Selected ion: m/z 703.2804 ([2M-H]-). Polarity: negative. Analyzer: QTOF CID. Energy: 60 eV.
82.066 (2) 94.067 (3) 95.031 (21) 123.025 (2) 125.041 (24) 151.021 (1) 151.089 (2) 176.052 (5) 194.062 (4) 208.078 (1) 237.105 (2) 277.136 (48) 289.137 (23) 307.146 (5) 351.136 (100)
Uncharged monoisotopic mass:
352.1435
Which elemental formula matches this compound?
C17H21FN2O5
Which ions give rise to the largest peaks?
351.136 C17H20FN2O5-; 307.146 C16H20FN2O3-; 194.062 C10H9FNO2-; 176.052 C10H7FNO-; 125.041 C7H6FO-
Give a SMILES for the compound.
COc1ccc(F)cc1C(=O)N1CCN(C2(C(=O)O)CCOC2)CC1
Compound:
3-[4-(5-fluoro-2-methoxybenzoyl)piperazin-1-yl]oxolane-3-carboxylic acid
